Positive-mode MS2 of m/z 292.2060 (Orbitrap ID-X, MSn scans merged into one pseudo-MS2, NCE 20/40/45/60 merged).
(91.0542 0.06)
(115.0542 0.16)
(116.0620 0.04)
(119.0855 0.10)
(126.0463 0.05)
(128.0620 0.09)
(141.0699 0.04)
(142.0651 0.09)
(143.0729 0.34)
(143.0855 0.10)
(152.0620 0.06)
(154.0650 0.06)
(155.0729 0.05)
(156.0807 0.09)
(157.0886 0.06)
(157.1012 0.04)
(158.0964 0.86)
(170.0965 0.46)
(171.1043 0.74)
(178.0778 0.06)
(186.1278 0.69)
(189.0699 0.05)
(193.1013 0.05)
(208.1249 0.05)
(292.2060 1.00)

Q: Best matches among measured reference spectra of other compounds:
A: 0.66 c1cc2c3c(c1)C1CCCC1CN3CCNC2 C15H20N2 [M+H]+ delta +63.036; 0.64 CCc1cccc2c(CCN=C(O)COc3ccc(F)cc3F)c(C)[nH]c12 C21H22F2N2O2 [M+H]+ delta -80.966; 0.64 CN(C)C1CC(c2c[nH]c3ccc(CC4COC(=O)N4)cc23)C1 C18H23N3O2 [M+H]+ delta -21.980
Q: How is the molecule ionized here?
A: [M+H-H2O]+
Q: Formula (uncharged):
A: C21H27NO
Q: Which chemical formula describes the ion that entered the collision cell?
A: C21H26N+
Q: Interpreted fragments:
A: 186.1278 C13H16N+; 171.1043 C12H13N+; 170.0965 C12H12N+; 158.0964 C11H12N+; 143.0855 C11H11+; 143.0729 C10H9N+; 119.0855 C9H11+; 115.0542 C9H7+
Q: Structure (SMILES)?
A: Cc1cc(C)cc(C(O)(c2cc(C)cc(C)c2)C2CCCN2)c1
